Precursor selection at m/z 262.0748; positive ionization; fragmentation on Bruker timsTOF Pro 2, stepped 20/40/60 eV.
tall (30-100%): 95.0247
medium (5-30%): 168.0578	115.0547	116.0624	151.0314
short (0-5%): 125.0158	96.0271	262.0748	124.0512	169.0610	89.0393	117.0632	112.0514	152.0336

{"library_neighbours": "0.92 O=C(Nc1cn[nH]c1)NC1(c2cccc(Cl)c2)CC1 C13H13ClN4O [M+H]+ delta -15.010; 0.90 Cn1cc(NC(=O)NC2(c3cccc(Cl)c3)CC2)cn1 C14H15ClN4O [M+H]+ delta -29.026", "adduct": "[M+H]+", "neutral_mass": "261.0669", "formula": "C13H12ClN3O", "fragments": "168.0578 C9H11ClN+, 151.0314 C9H8Cl+, 125.0158 C7H6Cl+, 116.0624 C9H8+, 115.0547 C9H7+, 95.0247 C4H3N2O+", "rdbe": "9", "smiles": "C(=O)(NC1CC1c1cccc(Cl)c1)c1cc[nH]n1"}
